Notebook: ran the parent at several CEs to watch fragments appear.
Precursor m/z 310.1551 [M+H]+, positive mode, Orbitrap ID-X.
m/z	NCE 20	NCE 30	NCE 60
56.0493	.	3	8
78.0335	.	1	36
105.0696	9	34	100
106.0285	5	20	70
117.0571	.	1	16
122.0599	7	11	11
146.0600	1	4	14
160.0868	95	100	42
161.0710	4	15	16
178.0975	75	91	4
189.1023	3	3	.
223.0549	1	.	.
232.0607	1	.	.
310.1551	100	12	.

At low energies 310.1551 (C18H20N3O2+) dominates the spectrum; 105.0696 (C8H9+) does so at high energies.
- Assign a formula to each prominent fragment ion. 178.0975 C9H12N3O+, 161.0710 C9H9N2O+, 160.0868 C9H10N3+, 146.0600 C9H8NO+, 122.0599 C7H8NO+, 117.0571 C8H7N+, 106.0285 C6H4NO+, 105.0696 C8H9+
- Composition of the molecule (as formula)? C18H19N3O2
- Annotated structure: CC1=NN(C(=O)Cc2ccc(C)cc2)C(O)(c2cccnc2)C1
- Known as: 3-methyl-1-[(4-methylphenyl)acetyl]-5-(3-pyridinyl)-4,5-dihydro-1H-pyrazol-5-ol
